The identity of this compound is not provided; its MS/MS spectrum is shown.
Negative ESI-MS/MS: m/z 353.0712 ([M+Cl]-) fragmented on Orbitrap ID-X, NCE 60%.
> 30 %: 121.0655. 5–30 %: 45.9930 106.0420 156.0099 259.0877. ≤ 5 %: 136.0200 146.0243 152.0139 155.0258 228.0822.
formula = C16H15FN2O4
rdbe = 10
smiles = CCc1ccc(OCC(=O)Nc2ccc(F)c([N+](=O)[O-])c2)cc1
